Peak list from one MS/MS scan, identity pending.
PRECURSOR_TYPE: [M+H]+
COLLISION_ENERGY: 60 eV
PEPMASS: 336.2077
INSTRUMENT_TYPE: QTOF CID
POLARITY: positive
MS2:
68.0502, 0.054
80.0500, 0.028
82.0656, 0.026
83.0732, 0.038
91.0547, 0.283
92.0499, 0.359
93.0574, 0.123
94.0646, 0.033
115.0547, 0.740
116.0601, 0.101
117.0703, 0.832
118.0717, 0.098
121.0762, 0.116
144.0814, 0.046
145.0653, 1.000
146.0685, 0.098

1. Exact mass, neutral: 335.1998
2. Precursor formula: C21H26N3O+
3. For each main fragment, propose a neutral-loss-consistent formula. 145.0653 C10H9O+; 117.0703 C9H9+; 115.0547 C9H7+
4. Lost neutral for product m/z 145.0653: C11H17N3
5. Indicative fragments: 91.0547 = benzyl/tropylium
6. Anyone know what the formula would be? C21H25N3O
7. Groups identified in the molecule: amide, tertiary amine, benzene ring, pyridine, piperidine
8. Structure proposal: O=C(NC1CCN(Cc2ccccn2)CC1)c1ccc2c(c1)CCC2
